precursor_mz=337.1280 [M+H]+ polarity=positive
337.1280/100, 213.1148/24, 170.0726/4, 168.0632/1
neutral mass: 336.1209
candidate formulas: C13H16F4N4O2 (-0.6 ppm), C8H17ClF4N8 (+1.9 ppm), C8H22F2N6O2S2 (-1.9 ppm), C14H20F3N2O2P (-2.2 ppm), C14H20N6S2 (+4.9 ppm); 37 CHNOPSFCl formulas within 5 ppm
formula: C13H16F4N4O2
precursor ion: C13H17F4N4O2+
smiles: Cc1nc(N2CCN(C(=O)CCC(F)(F)F)CC2)[nH]c(=O)c1F
instrument: Orbitrap ID-X
collision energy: NCE 20
